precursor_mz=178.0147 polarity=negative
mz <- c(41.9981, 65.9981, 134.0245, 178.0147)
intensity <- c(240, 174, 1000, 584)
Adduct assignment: [M-H]-
Formula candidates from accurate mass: C8H5NO4 (+0.7 ppm), C6H7F2NOS (+1.9 ppm)
Identify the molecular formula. C8H5NO4
Peak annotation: 134.0245 C7H4NO2-; 41.9981 CNO-
What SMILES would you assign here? O=C(O)c1ccc2[nH]c(=O)oc2c1
Instrument: Orbitrap ID-X
Energy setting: stepped or merged NCE 20/30/60
